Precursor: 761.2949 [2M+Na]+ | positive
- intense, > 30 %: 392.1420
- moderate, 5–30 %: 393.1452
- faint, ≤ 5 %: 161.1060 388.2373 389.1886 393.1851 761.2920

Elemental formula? C17H24FN3O3S
Annotated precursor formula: C34H48F2N6NaO6S2+
Tentative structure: CCCN(C(=O)c1ccc(F)c(S(=O)(=O)NC2CC2)c1)C1CCNC1
Which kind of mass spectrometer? Bruker timsTOF Pro 2
Collision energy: stepped 20/40/60 eV
Collision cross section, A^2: 255.7
